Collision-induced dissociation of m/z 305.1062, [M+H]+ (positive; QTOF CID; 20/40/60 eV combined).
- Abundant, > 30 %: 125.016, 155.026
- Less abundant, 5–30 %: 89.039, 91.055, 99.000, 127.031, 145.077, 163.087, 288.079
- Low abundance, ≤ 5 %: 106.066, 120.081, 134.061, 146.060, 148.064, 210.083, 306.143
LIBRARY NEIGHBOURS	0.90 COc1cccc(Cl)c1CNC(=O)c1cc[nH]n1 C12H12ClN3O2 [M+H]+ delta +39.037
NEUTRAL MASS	304.0979
CANDIDATE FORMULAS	C16H17ClN2O2 (+3.5 ppm), C11H17FN4O3S (-5.3 ppm), C12H23Cl2FO3 (-6.3 ppm), C19H13FN2O (-7.5 ppm), C11H15ClF2N6 (-8.4 ppm); 51 CHNOPSFCl formulas within 10 ppm
FORMULA	C16H17ClN2O2
PRECURSOR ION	C16H18ClN2O2+
SMILES	c1(NCc2cc(Cl)ccc2OC)cc(C)cc(C(N)=O)c1
